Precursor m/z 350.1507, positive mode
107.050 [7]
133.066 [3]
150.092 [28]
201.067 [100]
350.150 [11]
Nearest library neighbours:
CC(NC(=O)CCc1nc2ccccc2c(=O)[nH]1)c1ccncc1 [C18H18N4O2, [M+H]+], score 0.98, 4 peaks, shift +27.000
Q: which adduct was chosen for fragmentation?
[M+H]+
Formulas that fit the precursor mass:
C13H25ClN5O2P (0.0 ppm), C20H19N3O3 (+2.2 ppm), C19H24ClNO3 (-3.0 ppm), C11H25ClFN3O6 (+5.2 ppm), C25H19NO (-9.3 ppm); 64 CHNOPSFCl formulas within 10 ppm
Elemental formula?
C20H19N3O3
Structure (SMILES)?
O=C(CCc1nc2ccccc2c(=O)[nH]1)N1CC(Oc2ccccc2)C1
MS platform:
Bruker timsTOF Pro 2
CE:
20 eV
CCS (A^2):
191.2
